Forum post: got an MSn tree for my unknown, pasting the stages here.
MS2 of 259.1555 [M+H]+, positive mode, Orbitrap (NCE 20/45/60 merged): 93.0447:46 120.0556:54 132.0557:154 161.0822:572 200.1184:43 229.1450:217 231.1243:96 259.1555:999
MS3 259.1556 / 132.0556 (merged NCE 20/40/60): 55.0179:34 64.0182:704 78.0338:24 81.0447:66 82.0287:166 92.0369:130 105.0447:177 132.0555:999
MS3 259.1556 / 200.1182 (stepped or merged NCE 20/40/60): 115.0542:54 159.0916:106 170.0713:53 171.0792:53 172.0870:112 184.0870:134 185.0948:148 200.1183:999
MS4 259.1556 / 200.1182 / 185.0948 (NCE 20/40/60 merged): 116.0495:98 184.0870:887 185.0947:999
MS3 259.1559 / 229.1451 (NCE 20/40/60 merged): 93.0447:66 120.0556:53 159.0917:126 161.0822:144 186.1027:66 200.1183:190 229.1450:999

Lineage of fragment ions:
C14H19N4O+, minus C7H13NO gives C7H6N3+
C14H19N4O+, minus C2H5NO gives C12H14N3+, minus CH3 gives C11H11N3+
C14H19N4O+, minus CH2O gives C13H17N4+
- Formula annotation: C14H18N4O
- Suggested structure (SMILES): Cc1nc(N2CCC3(CCO3)CC2)c2cc[nH]c2n1
